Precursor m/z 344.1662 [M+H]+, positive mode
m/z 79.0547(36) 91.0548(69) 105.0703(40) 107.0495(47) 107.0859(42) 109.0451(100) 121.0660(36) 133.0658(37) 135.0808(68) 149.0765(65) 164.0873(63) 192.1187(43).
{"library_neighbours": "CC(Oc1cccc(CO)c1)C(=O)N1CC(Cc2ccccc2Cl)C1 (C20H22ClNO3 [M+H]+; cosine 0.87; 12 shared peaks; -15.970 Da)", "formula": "C20H22FNO3", "groups": "amide, alcohol, benzene ring, aryl fluoride", "smiles": "CC(Oc1cccc(CO)c1)C(=O)N1CC(Cc2ccccc2F)C1", "instrument": "Bruker timsTOF Pro 2", "collision_energy": "40 eV", "ccs": "182.5"}
